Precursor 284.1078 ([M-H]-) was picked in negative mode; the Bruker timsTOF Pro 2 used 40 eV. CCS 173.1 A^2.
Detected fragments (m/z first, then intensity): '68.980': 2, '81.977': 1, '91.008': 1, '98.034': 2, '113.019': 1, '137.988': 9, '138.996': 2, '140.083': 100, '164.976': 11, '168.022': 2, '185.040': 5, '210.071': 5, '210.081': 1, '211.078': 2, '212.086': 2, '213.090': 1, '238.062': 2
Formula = C12H19N3O3S
Smiles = CCOC(=O)Cc1csc(NC(=O)N(C)C(C)C)n1
Name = ethyl 2-(2-{[methyl(propan-2-yl)carbamoyl]amino}-1,3-thiazol-4-yl)acetate
